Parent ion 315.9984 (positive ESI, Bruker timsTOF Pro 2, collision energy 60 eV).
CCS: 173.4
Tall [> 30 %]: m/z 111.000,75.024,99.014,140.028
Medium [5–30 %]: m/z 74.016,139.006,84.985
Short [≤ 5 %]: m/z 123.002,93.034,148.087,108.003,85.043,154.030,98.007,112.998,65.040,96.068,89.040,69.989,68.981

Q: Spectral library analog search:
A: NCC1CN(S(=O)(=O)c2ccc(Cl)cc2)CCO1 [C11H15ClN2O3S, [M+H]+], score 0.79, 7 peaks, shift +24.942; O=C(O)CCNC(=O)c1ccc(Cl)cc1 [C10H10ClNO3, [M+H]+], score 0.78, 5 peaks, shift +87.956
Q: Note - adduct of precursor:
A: [M+H-CH3OH]+
Q: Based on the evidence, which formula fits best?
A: C12H14ClN3O3S2
Q: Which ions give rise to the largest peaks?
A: 140.028 C5H6N3S+; 111.000 C6H4Cl+; 84.985 C2HN2S+; 75.024 C6H3+; 74.016 C6H2+
Q: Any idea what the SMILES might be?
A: COC(C)(C)c1nsc(NS(=O)(=O)c2ccccc2Cl)n1
